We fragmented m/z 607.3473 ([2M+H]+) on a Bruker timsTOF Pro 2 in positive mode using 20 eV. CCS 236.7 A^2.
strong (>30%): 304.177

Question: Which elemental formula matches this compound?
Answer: C15H21N5O2
Question: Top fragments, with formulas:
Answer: 304.177 C15H22N5O2+
Question: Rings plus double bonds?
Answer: 8
Question: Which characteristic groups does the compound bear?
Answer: amide; phenol; primary amine; benzene ring
Question: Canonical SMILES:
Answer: CC(CCc1ccc(O)cc1)NC(=O)c1cn(CCN)nn1
